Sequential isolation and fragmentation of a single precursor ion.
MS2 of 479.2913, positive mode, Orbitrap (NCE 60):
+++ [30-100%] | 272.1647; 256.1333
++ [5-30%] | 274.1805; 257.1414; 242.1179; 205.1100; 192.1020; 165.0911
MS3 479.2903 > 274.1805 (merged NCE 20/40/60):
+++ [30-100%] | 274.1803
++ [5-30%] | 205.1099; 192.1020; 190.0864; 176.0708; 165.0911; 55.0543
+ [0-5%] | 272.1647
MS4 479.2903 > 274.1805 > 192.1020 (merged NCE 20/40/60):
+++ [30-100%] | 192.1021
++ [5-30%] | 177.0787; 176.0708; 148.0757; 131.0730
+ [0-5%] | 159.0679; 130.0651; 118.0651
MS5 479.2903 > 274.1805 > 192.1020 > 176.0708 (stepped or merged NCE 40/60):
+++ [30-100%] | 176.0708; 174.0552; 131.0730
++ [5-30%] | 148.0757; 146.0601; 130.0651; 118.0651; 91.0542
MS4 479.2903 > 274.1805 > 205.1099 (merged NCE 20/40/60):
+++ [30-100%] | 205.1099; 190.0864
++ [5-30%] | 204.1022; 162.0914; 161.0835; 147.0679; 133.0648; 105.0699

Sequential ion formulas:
C29H39N2O4+ -(C12H15NO2)-> C17H24NO2+ -(C6H10)-> C11H14NO2+ -(CH4)-> C10H10NO2+
C29H39N2O4+ -(C12H15NO2)-> C17H24NO2+ -(C5H9)-> C12H15NO2+
Adduct: [M+H]+
Suggest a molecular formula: C29H38N2O4
Class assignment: Emetine alkaloids
Propose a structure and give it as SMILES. CCC1CN2CCc3cc(OC)c(OC)cc3C2CC1CC1=NCCc2cc(OC)c(OC)cc21
